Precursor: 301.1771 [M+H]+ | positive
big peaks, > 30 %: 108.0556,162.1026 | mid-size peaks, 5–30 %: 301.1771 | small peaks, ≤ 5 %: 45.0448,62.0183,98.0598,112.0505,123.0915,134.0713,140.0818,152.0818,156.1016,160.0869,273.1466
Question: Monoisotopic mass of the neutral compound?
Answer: 300.1699
Question: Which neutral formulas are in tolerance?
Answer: C15H20N6O (-0.1 ppm), C15H28N2S2 (+1.4 ppm), C20H22F2 (+2.9 ppm), C12H21FN6O2 (-3.9 ppm), C14H24N2O5 (+4.3 ppm); 10 CHNOPSFCl formulas within 5 ppm
Question: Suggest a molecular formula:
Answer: C15H20N6O
Question: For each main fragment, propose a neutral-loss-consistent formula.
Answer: 162.1026 C9H12N3+; 134.0713 C7H8N3+; 108.0556 C5H6N3+
Question: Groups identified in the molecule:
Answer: piperidine, pyrimidine
Question: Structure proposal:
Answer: CCOc1cc(NC2CCN(c3cnccn3)CC2)ncn1
Question: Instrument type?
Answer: Orbitrap ID-X
Question: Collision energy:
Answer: NCE 30
